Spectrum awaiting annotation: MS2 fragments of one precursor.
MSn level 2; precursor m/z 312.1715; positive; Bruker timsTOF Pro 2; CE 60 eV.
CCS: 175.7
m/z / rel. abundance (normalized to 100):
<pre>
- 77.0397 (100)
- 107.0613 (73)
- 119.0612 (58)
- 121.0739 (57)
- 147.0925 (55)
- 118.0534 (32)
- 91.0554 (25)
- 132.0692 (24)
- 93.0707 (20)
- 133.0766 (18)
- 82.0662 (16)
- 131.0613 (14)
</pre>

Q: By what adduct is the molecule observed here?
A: [M+H]+
Q: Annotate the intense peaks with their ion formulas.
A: 119.0612 C7H7N2+, 107.0613 C6H7N2+, 77.0397 C6H5+
Q: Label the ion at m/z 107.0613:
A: C6H7N2+
Q: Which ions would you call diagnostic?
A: 77.0397 = phenyl
Q: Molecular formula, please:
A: C18H21N3O2
Q: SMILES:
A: CC(Oc1ccccc1)C(=O)N1CCC(c2ccncn2)CC1
